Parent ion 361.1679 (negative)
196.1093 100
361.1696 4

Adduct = [M-H]-
Formula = C18H23FN4O3
Precursor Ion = C18H22FN4O3-
Fragments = 196.1093 C9H14N3O2-
Rdbe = 9
Groups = imide; urea; benzene ring; pyrrolidine; aryl fluoride
Smiles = CCc1ccc(NC(=O)N2CCC3(C2)NC(=O)N(C(C)C)C3=O)cc1F
Instrument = Orbitrap ID-X
Collision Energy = NCE 15%
